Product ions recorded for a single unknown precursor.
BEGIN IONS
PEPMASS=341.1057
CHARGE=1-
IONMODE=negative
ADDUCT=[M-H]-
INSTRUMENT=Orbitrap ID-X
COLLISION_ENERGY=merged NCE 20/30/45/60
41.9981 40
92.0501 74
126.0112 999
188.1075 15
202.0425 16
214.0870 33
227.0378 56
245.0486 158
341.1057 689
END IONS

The [M-H]- assignment implies a neutral mass of 341.1057 + 1.0073 = 342.1130 Da.
Candidates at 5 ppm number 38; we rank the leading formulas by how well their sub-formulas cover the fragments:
C9H17ClF2N8O2 -0.4 ppm, 100%
C17H15FN4O3 +0.5 ppm, 100%
C18H19N2O3P -1.0 ppm, 100%
C19H19ClN2O2 -1.5 ppm, 100%
C20H14N4O2 +3.8 ppm, 100%
While C19H19ClN2O2 and C20H14N4O2 explain an equal share of the peaks, the assignment goes to C19H19ClN2O2 (-1.5 ppm, RDBE 11).
Sub-formulas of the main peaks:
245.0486 C13H10ClN2O-, loss of C6H8O
227.0378 C13H8ClN2-, loss of C6H10O2
214.0870 C13H12NO2-, loss of C6H6ClN
126.0112 C6H5ClN-, loss of C13H13NO2
92.0501 C6H6N-, loss of C13H12ClNO2
41.9981 CNO-, loss of C18H18ClNO; cyanate
Portions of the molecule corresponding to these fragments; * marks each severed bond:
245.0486 *Nc1ccccc1C(=O)Nc1ccc(Cl)cc1
214.0870 *C(=O)c1ccccc1NC(=O)C1CCCC1
126.0112 *Nc1ccc(Cl)cc1
Structure: C(=O)(Nc1ccccc1C(=O)Nc1ccc(Cl)cc1)C1CCCC1 (C19H19ClN2O2).
